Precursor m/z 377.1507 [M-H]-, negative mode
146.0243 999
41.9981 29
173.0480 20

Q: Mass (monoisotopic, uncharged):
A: 378.1580
Q: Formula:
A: C22H22N2O4
Q: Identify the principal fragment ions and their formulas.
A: 146.0243 C8H4NO2-
Q: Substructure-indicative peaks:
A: 41.9981 = cyanate
Q: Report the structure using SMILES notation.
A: CC(C)(C(=O)NCc1cccc2c1CCOC2)N1C(=O)c2ccccc2C1=O
Q: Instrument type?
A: Orbitrap ID-X
Q: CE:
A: 60% (normalized)
